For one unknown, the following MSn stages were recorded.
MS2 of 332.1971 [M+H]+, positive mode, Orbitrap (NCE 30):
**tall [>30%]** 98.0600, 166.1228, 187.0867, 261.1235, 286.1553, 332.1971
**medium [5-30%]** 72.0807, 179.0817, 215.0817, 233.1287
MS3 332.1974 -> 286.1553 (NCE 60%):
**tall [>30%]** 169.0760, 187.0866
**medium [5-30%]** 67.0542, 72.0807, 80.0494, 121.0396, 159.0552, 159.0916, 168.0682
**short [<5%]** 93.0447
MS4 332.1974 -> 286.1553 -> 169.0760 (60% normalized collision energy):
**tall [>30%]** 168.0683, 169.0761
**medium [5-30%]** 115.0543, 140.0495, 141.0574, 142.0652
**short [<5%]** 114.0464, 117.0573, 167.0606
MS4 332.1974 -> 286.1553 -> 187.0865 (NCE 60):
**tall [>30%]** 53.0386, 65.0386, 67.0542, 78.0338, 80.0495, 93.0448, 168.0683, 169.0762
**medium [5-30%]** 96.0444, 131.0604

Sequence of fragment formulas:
C18H26N3O3+ -(C2H6O)-> C16H20N3O2+ -(C5H11NO2)-> C11H9N2+
C18H26N3O3+ -(C2H6O)-> C16H20N3O2+ -(C5H9NO)-> C11H11N2O+
Based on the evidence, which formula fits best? C18H25N3O3. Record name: ethyl 2-[4-(pyrrolidine-1-carbonyl)piperidin-1-yl]pyridine-3-carboxylate. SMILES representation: CCOC(=O)c1cccnc1N1CCC(C(=O)N2CCCC2)CC1.
